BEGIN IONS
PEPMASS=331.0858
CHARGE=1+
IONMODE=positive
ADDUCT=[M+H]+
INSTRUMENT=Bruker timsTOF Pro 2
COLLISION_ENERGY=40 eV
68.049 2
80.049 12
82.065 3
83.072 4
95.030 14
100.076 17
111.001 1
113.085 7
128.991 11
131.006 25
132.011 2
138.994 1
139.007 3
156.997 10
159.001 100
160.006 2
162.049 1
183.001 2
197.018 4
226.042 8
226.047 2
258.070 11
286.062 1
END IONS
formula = C14H16ClFN2O4
fragments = 159.001 C7H5ClFO+, 131.006 C6H5ClF+, 100.076 C5H10NO+
smiles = c1(F)ccc(OCC(=O)N2CC(OC)CC2C(N)=O)cc1Cl
